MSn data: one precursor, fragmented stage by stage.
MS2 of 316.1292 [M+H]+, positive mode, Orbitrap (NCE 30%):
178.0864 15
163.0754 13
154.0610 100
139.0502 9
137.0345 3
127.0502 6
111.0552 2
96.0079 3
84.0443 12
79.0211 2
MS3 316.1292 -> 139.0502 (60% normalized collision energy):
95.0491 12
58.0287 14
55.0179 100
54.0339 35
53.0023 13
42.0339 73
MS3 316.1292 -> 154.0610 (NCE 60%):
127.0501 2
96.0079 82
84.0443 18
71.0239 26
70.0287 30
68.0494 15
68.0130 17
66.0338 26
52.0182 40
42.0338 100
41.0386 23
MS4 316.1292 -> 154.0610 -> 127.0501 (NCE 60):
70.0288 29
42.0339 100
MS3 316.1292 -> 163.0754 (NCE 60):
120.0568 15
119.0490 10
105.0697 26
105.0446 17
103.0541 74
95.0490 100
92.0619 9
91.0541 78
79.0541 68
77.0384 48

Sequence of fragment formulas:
C16H18N3O4+ -(C10H11NO2)-> C6H7N2O2+
C16H18N3O4+ -(C10H10O2)-> C6H8N3O2+ -(CHN)-> C5H7N2O2+
C16H18N3O4+ -(C6H7N3O2)-> C10H11O2+
MolecularFormula: C16H17N3O4
Molecular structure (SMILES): COc1ccc2c(c1)C(NC(=O)c1cnc(OC)nc1)CCO2
